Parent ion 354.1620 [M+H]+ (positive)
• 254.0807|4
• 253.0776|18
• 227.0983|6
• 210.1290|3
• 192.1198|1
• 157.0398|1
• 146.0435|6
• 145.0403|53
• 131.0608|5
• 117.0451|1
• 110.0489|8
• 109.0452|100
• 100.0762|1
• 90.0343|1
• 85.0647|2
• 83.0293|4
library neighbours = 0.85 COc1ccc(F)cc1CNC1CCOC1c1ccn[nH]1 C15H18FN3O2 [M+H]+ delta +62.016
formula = C20H20FN3O2
fragments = 253.0776 C15H10FN2O+; 210.1290 C12H17FNO+; 109.0452 C7H6F+
groups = amide; benzene ring; pyrazole; aryl fluoride
smiles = O=C(c1n[nH]c2ccccc12)N(Cc1cccc(F)c1)CC1CCCO1
name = N-[(3-fluorophenyl)methyl]-N-[(oxolan-2-yl)methyl]-1H-indazole-3-carboxamide
instrument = Bruker timsTOF Pro 2
collision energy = 40 eV
ccs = 183.2
